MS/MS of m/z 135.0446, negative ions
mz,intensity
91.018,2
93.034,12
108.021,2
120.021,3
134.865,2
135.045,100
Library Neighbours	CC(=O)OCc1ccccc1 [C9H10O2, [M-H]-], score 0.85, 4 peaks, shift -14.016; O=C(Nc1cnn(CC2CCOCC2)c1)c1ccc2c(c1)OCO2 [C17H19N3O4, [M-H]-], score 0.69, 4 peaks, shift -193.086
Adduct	[M-H]-
Formula	C8H8O2
Fragments	93.034 C6H5O-
Rdbe	5
Smiles	CC(=O)c1ccc(O)cc1
Name	4'-Hydroxyacetophenone
Reported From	Picea abies, Dysoxylum lenticellare and 46 more
Instrument	Orbitrap ID-X
Collision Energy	NCE 20
